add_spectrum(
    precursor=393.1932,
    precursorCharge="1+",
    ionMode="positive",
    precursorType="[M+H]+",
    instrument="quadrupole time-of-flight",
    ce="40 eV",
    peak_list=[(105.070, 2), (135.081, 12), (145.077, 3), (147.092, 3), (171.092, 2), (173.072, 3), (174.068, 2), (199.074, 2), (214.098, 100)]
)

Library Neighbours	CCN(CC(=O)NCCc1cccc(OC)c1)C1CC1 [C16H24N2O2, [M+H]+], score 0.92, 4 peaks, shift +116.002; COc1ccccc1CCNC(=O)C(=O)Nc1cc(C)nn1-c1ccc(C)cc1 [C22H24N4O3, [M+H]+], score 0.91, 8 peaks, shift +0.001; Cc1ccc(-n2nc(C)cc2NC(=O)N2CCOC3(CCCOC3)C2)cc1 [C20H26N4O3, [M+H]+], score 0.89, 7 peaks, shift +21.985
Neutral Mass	392.1848
Candidate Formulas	C22H24N4O3 (+2.8 ppm), C21H29ClF4 (-8.8 ppm), C13H31F2N4O3PS (+9.4 ppm); 87 CHNOPSFCl formulas within 10 ppm
Formula	C22H24N4O3
Smiles	COc1ccccc1C(C)NC(=O)C(=O)Nc1cc(C)nn1-c1ccc(C)cc1
Name	N'-[1-(2-methoxyphenyl)ethyl]-N-[3-methyl-1-(4-methylphenyl)-1H-pyrazol-5-yl]ethanediamide
